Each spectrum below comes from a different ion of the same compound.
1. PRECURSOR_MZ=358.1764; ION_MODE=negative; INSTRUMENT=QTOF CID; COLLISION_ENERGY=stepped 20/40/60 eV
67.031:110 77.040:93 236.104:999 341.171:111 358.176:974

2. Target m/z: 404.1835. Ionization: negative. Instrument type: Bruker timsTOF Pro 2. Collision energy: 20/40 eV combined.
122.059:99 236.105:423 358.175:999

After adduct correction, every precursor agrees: 359.1837 from 358.1764 as [M-H]-; 359.1853 from 404.1835 as [M+HCOO]-.
Q: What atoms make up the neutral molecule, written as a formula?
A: C19H25N3O4
Q: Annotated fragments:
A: from the [M-H]- precursor, 341.171 C19H23N3O3-; 236.104 C11H14N3O3-; 77.040 C6H5-; 67.031 C3H3N2-
Q: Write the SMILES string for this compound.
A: COc1ccc(COCC(=O)NC2CC(Cn3cccn3)CC2O)cc1
